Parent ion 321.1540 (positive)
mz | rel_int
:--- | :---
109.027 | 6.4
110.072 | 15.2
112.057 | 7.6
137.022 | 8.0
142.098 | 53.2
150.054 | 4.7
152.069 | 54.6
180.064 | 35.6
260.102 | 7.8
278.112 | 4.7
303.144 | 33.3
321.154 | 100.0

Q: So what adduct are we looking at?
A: [M+H]+
Q: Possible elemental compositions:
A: C9H21N8O3P (-2.2 ppm), C13H19F3N4O2 (+2.2 ppm), C11H16N10O2 (+3.0 ppm), C18H22ClFN2 (+3.7 ppm), C13H25ClN4OS (+9.3 ppm); 35 CHNOPSFCl formulas within 10 ppm
Q: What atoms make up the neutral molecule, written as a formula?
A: C13H19F3N4O2
Q: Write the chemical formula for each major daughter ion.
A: 180.064 C7H9F3NO+; 152.069 C6H9F3N+; 142.098 C6H12N3O+
Q: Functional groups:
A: amide, methoxy, tertiary amine, pyrrolidine, pyrazole, trifluoromethyl
Q: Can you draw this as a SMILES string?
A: COCCn1ccc(NC(=O)C2CN(C)CC2C(F)(F)F)n1
Q: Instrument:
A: Bruker timsTOF Pro 2
Q: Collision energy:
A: stepped 20/40/60 eV
Q: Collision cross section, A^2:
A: 167.3
